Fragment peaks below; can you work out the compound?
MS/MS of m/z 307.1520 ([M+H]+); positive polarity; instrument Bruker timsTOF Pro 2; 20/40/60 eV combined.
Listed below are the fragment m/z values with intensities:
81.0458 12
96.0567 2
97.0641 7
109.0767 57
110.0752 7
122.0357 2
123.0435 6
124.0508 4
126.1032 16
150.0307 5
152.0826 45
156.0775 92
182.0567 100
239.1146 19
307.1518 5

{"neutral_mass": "306.1440", "precursor_ion": "C13H19N6O3+", "fragments": "182.0567 C7H8N3O3+; 156.0775 C6H10N3O2+; 109.0767 C6H9N2+", "formula": "C13H18N6O3", "rdbe": "8", "smiles": "COC(=O)c1cc(NC(=O)NCCCn2cccn2)nn1C", "name": "methyl 1-methyl-3-({[3-(1H-pyrazol-1-yl)propyl]carbamoyl}amino)-1H-pyrazole-5-carboxylate"}
